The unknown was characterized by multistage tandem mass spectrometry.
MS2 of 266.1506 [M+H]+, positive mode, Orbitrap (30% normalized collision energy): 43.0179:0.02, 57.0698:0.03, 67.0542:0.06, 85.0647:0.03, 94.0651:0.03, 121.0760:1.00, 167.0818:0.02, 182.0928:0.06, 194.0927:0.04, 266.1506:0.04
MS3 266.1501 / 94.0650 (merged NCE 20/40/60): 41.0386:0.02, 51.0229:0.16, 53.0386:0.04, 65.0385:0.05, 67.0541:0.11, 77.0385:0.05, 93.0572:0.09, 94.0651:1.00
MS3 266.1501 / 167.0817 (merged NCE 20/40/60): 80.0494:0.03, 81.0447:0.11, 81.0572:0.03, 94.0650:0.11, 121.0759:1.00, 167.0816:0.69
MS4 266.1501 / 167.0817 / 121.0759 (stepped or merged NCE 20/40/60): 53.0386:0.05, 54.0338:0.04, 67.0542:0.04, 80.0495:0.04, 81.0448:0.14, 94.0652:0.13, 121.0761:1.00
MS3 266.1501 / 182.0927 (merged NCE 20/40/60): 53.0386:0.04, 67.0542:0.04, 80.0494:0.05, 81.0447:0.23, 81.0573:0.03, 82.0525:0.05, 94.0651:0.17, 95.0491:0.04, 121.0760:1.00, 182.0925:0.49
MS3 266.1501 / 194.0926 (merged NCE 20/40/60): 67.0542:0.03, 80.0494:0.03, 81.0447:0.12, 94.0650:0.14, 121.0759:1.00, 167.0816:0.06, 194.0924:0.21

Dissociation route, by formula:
C13H20N3O3+, minus C7H12N2O3 gives C6H8N+
C13H20N3O3+, minus C5H8O gives C8H12N3O2+
C13H20N3O3+, minus C4H8O gives C9H12N3O2+
Formula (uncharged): C13H19N3O3. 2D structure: O=C(NOC1CCOCC1)C1CCCc2ccnn21.
